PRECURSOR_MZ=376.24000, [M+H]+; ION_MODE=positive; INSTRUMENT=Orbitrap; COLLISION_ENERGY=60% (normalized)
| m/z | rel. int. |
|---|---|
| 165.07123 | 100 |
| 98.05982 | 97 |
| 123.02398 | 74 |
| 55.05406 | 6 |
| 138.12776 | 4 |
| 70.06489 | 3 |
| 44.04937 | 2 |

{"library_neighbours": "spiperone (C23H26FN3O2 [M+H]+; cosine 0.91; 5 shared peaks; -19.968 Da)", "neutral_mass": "375.2322", "formula": "C21H30FN3O2", "class": "Organic oxygen compounds > Organooxygen compounds > Carbonyl compounds", "name": "Pipamperone", "smiles": "NC(=O)C1(N2CCCCC2)CCN(CCCC(=O)c2ccc(F)cc2)CC1"}
